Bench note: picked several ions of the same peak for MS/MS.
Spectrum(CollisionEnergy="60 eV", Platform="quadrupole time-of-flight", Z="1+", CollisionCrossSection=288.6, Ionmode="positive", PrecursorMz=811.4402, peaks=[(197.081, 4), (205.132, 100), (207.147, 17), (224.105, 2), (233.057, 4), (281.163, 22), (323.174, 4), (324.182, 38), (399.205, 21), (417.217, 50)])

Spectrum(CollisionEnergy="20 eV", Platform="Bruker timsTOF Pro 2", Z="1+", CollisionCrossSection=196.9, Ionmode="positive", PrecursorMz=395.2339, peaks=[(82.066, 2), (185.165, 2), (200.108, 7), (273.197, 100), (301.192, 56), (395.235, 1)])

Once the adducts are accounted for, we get 394.2255 from 811.4402 as [2M+Na]+, 394.2266 from 395.2339 as [M+H]+.
- So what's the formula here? C24H30N2O3
- Which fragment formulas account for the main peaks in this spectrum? from the [2M+Na]+ precursor, 399.205 C24H28N2NaO2+; 281.163 C16H22N2NaO+; 233.057 C14H10NaO2+; 207.147 C10H20N2NaO+; 205.132 C10H18N2NaO+
- Compound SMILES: CCCCC(=O)NC1CCN(C(=O)C(Oc2ccccc2)c2ccccc2)CC1
